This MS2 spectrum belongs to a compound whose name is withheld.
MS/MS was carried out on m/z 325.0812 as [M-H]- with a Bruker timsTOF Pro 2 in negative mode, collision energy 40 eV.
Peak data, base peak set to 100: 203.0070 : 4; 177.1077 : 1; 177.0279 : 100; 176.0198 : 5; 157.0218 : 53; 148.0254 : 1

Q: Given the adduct [M-H]-, what is the neutral mass? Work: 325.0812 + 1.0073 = 326.0885 Da.
Formula: C15H13F3N2O3, +2.0 ppm, RDBE 9 (one of 80 candidates at 10 ppm).
Product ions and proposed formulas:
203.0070 C7H2F3N2O2-, loss of C8H10O
177.0279 C6H4F3N2O-, loss of C9H8O2
176.0198 C6H3F3N2O-, loss of C9H9O2
157.0218 C6H3F2N2O-, loss of C9H9FO2
Matched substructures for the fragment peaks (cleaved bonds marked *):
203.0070 *C(=O)Nc1cc(C(F)(F)F)c[nH]c1=O
177.0279 *Nc1cc(C(F)(F)F)c[nH]c1=O
176.0198 *Nc1cc(C(F)(F)F)c[nH]c1=O
Here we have 2-methoxy-N-[2-oxo-5-(trifluoromethyl)-1,2-dihydropyridin-3-yl]-2-phenylacetamide, C15H13F3N2O3, whose SMILES is COC(C(=O)Nc1cc(C(F)(F)F)c[nH]c1=O)c1ccccc1.
